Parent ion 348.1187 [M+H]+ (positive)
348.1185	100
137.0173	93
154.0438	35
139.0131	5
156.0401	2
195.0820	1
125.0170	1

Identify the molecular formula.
C17H18FN3O2S
Can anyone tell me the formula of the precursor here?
C17H19FN3O2S+
Structure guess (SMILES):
COc1ccc(CCCC(=O)NCc2cn3ccsc3n2)cc1F
MS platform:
Bruker timsTOF Pro 2
Collision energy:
20 eV
CCS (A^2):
167.3
